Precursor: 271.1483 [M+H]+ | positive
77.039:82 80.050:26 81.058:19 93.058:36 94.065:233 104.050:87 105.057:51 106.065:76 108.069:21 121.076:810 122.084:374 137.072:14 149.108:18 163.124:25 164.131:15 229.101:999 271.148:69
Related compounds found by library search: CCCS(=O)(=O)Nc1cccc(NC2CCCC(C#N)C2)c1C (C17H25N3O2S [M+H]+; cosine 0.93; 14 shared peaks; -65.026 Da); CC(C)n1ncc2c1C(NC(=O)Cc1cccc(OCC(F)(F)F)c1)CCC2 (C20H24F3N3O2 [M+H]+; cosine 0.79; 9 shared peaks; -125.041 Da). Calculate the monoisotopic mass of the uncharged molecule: 270.1402. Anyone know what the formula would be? C13H22N2O2S. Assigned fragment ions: 229.101 C10H17N2O2S+, 122.084 C7H10N2+, 121.076 C7H9N2+, 106.065 C7H8N+, 105.057 C7H7N+, 104.050 C7H6N+, 77.039 C6H5+. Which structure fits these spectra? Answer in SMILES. CCCS(=O)(=O)Nc1cccc(NC(C)C)c1C. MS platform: Bruker timsTOF Pro 2. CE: 20/40/60 eV combined. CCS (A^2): 165.6.
